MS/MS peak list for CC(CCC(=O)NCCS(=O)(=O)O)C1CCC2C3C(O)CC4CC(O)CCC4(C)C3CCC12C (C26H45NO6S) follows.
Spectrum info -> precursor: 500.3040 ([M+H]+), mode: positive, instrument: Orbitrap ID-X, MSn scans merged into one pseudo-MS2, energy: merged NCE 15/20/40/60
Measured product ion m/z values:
peakList <- data.frame(MZ = c(81.070, 93.070, 95.085, 107.085, 126.022, 133.101, 201.163, 464.283),
  intensity = c(35, 31, 32, 32, 100, 31, 35, 90),
  assignment = c("C6H9+", "C7H9+", "C7H11+", "C8H11+", "C2H8NO3S+", "C10H13+", "C15H21+", "C26H42NO4S+"))
